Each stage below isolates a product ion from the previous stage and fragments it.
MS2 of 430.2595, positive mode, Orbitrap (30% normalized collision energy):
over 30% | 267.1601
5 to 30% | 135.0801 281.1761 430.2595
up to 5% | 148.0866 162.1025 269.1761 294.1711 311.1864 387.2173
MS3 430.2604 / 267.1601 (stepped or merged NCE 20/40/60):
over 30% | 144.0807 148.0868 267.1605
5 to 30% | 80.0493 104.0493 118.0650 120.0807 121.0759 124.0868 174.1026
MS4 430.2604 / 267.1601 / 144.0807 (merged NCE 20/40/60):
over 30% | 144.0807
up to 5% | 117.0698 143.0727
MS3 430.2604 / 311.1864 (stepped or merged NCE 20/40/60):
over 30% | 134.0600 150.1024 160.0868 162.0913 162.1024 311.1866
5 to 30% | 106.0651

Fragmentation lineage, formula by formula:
C26H32N5O+, minus C10H13NO gives C16H19N4+, minus C6H9N3 gives C10H10N+
C26H32N5O+, minus C8H9N gives C18H23N4O+
1. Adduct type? [M+H]+
2. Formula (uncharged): C26H31N5O
3. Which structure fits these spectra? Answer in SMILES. CCOc1cccc(CN2CCc3nc(N4CCN(c5ccccc5)CC4)ncc3C2)c1
4. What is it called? 1-{6-[(3-ETHOXYPHENYL)METHYL]-5H,6H,7H,8H-PYRIDO[4,3-D]PYRIMIDIN-2-YL}-4-PHENYLPIPERAZINE
